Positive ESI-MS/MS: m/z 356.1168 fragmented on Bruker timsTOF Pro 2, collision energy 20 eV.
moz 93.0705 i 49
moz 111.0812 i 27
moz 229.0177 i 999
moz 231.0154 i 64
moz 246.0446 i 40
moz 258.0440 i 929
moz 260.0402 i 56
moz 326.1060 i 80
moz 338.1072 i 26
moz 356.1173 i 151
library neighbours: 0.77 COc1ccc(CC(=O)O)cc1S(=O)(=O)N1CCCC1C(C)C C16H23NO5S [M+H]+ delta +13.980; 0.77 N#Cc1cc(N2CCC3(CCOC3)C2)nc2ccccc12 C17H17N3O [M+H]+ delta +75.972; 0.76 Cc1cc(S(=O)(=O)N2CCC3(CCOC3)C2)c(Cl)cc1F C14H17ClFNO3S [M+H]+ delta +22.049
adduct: [M+H]+
neutral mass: 355.1090
formula: C16H21NO6S
fragments: 326.1060 C15H20NO5S+, 260.0402 C13H10NO3S+, 258.0440 C10H12NO5S+, 229.0177 C9H9O5S+, 93.0705 C7H9+
rdbe: 7
smiles: COc1ccc(CC(=O)O)cc1S(=O)(=O)N1CCC2(CCO2)CC1
